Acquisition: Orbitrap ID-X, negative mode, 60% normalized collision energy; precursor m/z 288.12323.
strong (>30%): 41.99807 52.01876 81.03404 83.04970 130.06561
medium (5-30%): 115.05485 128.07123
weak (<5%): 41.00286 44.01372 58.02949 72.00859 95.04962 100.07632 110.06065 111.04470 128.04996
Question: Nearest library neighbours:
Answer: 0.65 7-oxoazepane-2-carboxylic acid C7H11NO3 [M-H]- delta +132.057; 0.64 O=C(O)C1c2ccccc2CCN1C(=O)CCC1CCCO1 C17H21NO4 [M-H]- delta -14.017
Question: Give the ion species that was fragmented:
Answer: [M-H]-
Question: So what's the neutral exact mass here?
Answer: 289.1314
Question: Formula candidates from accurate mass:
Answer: C10H20N5O3P (+0.5 ppm), C14H21F2NOS (-2.4 ppm), C7H18F3N7S (+3.0 ppm), C16H19NO4 (-3.1 ppm), C7H21FN5O4P (-3.5 ppm); 11 CHNOPSFCl formulas within 5 ppm
Question: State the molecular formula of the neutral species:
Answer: C16H19NO4
Question: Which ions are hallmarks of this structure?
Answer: 41.99807 = cyanate
Question: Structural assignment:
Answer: O=C(NC1(C(=O)O)CCc2ccccc21)C1CCCCO1
